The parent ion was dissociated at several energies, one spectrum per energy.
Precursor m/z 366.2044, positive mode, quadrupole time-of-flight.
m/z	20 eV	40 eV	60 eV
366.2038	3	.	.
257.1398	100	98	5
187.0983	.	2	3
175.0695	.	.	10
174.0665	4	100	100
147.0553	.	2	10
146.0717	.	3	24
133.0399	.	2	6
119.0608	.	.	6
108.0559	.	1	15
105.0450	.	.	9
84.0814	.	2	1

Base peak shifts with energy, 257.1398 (C14H17N4O+) first, then 174.0665 (C9H8N3O+) at the top of the ramp.
ADDUCT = [M+H]+
FORMULA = C19H23N7O
SMILES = Cc1cc2ncc(C(=O)N3CCCC3Cn3cc(C4CC4)nn3)c(C)n2n1
